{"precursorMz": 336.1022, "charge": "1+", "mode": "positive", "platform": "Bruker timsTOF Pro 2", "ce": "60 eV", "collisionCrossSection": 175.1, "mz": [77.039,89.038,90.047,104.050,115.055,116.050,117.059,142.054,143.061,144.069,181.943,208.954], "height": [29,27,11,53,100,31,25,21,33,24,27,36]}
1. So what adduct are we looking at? [M+H]+
2. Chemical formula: C15H17N3O4S
3. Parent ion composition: C15H18N3O4S+
4. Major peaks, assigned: 144.069 C9H8N2+, 143.061 C9H7N2+, 77.039 C6H5+
5. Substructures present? carboxylic acid; sulfonamide; benzene ring; pyrrolidine; pyrazole
6. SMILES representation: CC1(C(=O)O)CCN(S(=O)(=O)c2cnn(-c3ccccc3)c2)C1
